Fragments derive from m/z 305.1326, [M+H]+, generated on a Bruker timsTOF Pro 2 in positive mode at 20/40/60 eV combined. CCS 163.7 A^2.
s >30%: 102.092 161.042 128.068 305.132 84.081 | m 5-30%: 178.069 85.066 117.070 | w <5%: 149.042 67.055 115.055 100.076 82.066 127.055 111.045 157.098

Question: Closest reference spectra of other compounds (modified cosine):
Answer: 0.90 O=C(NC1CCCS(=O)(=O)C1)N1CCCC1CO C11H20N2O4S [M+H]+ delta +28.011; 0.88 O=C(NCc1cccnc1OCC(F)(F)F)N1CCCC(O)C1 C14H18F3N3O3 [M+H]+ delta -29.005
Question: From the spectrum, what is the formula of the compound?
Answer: C16H20N2O2S
Question: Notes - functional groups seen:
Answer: alcohol, urea, benzene ring, pyrrolidine, thiophene
Question: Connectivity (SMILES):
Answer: O=C(NCCc1csc2ccccc12)N1CCCC1CO
